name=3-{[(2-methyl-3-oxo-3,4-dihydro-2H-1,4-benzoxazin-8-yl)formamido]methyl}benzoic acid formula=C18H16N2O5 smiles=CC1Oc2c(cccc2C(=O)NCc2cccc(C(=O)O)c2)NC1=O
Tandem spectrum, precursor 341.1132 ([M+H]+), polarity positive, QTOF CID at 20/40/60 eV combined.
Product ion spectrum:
30-100%: 135.045 [C8H7O2+] 190.051 [C10H8NO3+] 323.104 [C18H15N2O4+] 341.114 [C18H17N2O5+] | 5-30%: 77.039 [C6H5+] 91.055 [C7H7+] 107.050 [C7H7O+] 119.049 [C8H7O+] 162.056 [C9H8NO2+] | 0-5%: 79.055 [C6H7+] 172.040 [C10H6NO2+]
